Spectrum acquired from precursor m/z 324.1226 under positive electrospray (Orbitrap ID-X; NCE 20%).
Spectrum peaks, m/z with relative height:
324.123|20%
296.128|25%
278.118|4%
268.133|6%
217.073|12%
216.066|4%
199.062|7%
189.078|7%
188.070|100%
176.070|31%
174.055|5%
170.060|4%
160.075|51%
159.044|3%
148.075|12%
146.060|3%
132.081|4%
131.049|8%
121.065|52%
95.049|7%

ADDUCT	[M+H-H2O]+
NEUTRAL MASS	341.1263
FORMULA	C19H19NO5
RDBE	11
SMILES	Cc1ccccc1OCC(=O)NCC(O)(c1ccoc1)c1ccco1
